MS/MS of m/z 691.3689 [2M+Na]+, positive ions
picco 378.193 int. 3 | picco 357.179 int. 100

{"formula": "C18H26N2O4", "instrument": "Bruker timsTOF Pro 2", "collision_energy": "40 eV", "ccs": "260.0"}
